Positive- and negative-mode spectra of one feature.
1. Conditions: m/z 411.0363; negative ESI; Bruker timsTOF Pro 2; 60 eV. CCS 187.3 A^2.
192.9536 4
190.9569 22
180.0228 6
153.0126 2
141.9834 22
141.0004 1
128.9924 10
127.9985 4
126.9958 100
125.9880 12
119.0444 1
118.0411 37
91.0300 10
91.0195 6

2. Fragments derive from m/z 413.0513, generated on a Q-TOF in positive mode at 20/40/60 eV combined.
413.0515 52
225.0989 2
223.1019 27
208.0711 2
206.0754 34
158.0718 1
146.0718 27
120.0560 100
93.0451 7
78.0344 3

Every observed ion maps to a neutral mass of 412.0436 from 411.0363 as [M-H]-, 412.0440 from 413.0513 as [M+H]+.
Which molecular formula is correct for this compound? C16H17ClN4O3S2. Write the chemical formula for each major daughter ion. from the [M+H]+ precursor, 223.1019 C10H15N4S+, 206.0754 C10H12N3S+, 146.0718 C8H8N3+, 120.0560 C6H6N3+. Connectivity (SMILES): CSCCC(NS(=O)(=O)c1cccc(Cl)c1O)c1nnc2ccccn12.
